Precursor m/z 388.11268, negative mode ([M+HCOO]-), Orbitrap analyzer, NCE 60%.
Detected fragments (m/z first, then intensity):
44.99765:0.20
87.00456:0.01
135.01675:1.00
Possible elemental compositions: C15H16F3N3O3 (+0.3 ppm), C10H14FN9O4 (-2.3 ppm), C23H18ClN (+5.0 ppm); 40 CHNOPSFCl formulas within 5 ppm. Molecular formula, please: C15H16F3N3O3. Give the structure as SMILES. COc1cc(OC)cc(C(=O)NCCn2ccc(C(F)(F)F)n2)c1.
